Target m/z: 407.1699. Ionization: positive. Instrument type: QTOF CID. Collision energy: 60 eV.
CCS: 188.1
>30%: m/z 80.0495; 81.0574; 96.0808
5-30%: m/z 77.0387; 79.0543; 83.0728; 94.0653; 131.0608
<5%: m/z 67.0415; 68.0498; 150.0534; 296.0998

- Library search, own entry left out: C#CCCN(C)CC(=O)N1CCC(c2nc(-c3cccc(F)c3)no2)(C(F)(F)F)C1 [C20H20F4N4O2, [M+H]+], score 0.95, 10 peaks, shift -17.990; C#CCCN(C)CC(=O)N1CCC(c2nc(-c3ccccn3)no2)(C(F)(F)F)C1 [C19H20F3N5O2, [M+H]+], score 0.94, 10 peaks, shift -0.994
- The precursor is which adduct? [M+H]+
- What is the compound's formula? C20H21F3N4O2
- Write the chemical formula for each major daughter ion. 131.0608 C8H7N2+; 96.0808 C6H10N+; 94.0653 C6H8N+; 80.0495 C5H6N+; 77.0387 C6H5+
- Ring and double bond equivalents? 11
- Proposed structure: C#CCCN(C)CC(=O)N1CCC(c2nc(-c3ccccc3)no2)(C(F)(F)F)C1
